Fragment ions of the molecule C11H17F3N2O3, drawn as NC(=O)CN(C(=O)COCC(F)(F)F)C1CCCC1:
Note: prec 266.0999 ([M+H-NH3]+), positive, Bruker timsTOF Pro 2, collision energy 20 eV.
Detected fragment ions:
98.0974 9 C6H12N+
113.0218 12 C3H4F3O+
142.0481 32 C4H7F3NO+
170.0431 100 C5H7F3NO2+
198.0379 7 C6H7F3NO3+
210.1095 2 C9H15F3NO+
238.1056 50 C10H15F3NO2+
266.1002 3 C11H15F3NO3+
Ion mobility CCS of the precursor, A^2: 150.7
